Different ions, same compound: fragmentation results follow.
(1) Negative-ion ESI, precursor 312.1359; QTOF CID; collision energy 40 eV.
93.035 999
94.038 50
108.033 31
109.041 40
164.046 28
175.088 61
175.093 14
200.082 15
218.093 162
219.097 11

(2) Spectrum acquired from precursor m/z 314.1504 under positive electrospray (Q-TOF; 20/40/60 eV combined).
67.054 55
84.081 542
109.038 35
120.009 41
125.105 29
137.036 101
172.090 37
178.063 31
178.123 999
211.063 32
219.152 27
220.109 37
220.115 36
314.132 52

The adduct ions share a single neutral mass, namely 313.1432 from 312.1359 as [M-H]-; 313.1431 from 314.1504 as [M+H]+.
FORMULA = C17H19N3O3
FRAGMENTS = from the [M-H]- precursor, 218.093 C11H12N3O2-, 175.088 C10H11N2O-, 109.041 C5H5N2O-, 108.033 C5H4N2O-, 93.035 C6H5O-
SMILES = NC(=O)c1c[nH]c(C(=O)N2CCC(Oc3ccccc3)CC2)c1
